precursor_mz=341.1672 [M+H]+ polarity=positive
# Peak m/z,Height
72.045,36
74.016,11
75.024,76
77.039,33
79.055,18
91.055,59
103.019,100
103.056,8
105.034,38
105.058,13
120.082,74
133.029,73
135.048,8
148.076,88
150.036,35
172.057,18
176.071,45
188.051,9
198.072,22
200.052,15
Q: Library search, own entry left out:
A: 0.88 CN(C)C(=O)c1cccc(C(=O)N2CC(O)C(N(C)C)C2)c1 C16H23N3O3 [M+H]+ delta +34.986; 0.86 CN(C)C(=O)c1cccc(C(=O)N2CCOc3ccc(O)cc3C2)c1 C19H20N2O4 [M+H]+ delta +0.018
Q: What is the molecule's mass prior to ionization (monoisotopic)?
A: 340.1587
Q: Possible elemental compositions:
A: C14H29ClN2O3S (+3.5 ppm), C20H21FN2O2 (+3.6 ppm), C16H27ClF2O3 (-5.2 ppm), C15H22ClFN6 (+6.1 ppm), C15H30ClO4P (+8.5 ppm); 44 CHNOPSFCl formulas within 10 ppm
Q: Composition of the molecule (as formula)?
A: C20H21FN2O2
Q: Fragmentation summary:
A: 176.071 C10H10NO2+; 133.029 C8H5O2+; 72.045 C3H6NO+
Q: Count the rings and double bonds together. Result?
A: 11
Q: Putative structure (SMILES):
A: CC1Cc2cccc(F)c2N(C(=O)c2cccc(C(=O)N(C)C)c2)C1
Q: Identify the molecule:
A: 3-(8-fluoro-3-methyl-1,2,3,4-tetrahydroquinoline-1-carbonyl)-N,N-dimethylbenzamide
Q: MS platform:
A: Bruker timsTOF Pro 2
Q: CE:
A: 60 eV
